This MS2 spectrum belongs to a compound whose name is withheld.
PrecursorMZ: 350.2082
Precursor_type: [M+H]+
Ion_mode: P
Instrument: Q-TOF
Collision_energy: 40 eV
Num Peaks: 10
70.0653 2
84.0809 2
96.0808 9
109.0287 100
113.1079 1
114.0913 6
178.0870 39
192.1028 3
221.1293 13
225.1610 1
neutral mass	349.2002
precursor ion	C18H28N3O4+
fragments	221.1293 C12H17N2O2+, 178.0870 C10H12NO2+, 114.0913 C6H12NO+, 109.0287 C6H5O2+, 96.0808 C6H10N+
formula	C18H27N3O4
rdbe	7
groups	amide; tertiary amine; piperidine; furan
smiles	Cc1occc1C(=O)NC1CCN(CC(=O)NCC2CCCO2)CC1
